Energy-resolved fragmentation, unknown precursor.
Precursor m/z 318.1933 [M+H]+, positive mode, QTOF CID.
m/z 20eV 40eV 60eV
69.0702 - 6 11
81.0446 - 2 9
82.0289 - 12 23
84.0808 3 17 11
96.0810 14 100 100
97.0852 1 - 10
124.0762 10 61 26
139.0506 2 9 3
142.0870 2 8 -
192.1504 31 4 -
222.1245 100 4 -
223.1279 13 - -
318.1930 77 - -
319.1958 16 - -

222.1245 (C11H16N3O2+) rules the low-energy spectrum, and 96.0810 (C6H10N+) rules the high-energy one.
Which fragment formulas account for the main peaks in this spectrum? 222.1245 C11H16N3O2+, 192.1504 C11H18N3+, 124.0762 C7H10NO+, 96.0810 C6H10N+, 84.0808 C5H10N+, 82.0289 C4H4NO+, 69.0702 C5H9+. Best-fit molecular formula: C16H23N5O2. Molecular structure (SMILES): n1oc(NC(=O)CN2CCCC2Cn2nc(C)cc2C)cc1C.
